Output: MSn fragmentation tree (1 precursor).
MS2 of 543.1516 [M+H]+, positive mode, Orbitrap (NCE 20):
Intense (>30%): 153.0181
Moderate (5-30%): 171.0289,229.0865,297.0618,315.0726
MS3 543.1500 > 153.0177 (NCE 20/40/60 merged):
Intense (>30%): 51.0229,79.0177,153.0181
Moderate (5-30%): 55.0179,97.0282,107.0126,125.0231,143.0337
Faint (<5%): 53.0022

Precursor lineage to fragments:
C27H27O12+ -(C20H22O8)-> C7H5O4+
- Neutral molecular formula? C27H26O12
- Which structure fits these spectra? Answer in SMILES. O=C(OCC1OC(Oc2ccc(C=Cc3cc(O)cc(O)c3)cc2)C(O)C(O)C1O)c1cc(O)c(O)c(O)c1
- Name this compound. Resveratrol 4'-(6-galloylglucoside)
- source_family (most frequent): Polygonaceae
